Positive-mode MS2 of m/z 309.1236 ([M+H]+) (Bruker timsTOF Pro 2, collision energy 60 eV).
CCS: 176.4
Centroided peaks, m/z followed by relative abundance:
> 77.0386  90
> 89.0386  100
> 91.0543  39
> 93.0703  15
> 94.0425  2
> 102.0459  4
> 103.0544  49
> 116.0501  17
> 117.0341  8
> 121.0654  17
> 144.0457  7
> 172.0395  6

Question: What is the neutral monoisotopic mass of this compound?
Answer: 308.1161
Question: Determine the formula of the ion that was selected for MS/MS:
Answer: C18H17N2O3+
Question: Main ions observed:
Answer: 116.0501 C8H6N+, 103.0544 C8H7+, 91.0543 C7H7+, 89.0386 C7H5+, 77.0386 C6H5+
Question: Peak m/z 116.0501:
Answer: C8H6N+
Question: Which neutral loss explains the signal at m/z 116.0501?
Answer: C10H11NO3
Question: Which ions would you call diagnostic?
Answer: 91.0543 = benzyl/tropylium, 77.0386 = phenyl
Question: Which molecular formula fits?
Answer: C18H16N2O3
Question: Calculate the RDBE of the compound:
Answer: 12
Question: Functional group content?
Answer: amide, phenol, benzene ring
Question: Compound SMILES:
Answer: c1cc(O)ccc1CCNC(=O)c1ccc(-c2cnco2)cc1
